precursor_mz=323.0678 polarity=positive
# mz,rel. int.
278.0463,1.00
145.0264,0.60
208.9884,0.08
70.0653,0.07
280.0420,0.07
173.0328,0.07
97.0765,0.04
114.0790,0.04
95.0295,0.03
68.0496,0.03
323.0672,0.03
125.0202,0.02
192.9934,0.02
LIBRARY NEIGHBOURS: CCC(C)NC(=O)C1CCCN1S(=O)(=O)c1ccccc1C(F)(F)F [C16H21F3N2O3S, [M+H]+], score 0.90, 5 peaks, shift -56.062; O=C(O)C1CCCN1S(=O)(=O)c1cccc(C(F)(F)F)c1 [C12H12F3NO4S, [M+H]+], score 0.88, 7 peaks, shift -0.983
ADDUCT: [M+H]+
CANDIDATE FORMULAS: C12H13F3N2O3S (+1.9 ppm), C9H12ClFN6O4 (+3.9 ppm), C13H16ClFO6 (-4.4 ppm); 95 CHNOPSFCl formulas within 10 ppm
FORMULA: C12H13F3N2O3S
GROUPS: amide, sulfonamide, benzene ring, trifluoromethyl
SMILES: C=CCN(CC(N)=O)S(=O)(=O)c1cccc(C(F)(F)F)c1
INSTRUMENT: Bruker timsTOF Pro 2
COLLISION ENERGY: 20/40/60 eV combined
CCS: 166.4
